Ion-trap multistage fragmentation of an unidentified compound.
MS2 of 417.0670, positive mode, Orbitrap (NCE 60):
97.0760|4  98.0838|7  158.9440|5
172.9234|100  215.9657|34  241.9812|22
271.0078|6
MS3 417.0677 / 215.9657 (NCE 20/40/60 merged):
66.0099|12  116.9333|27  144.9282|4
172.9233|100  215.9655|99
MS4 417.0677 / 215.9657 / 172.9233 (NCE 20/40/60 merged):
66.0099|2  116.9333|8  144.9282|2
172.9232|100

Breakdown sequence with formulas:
C17H18BrN6O2+, minus C10H11N5 gives C7H7BrNO2+, minus C2H5N gives C5H2BrO2+
- Which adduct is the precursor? [M+H]+
- What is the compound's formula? C17H17BrN6O2
- Enter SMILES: O=C(c1ccc(Br)o1)N1CCN(Cc2nnnn2-c2ccccc2)CC1
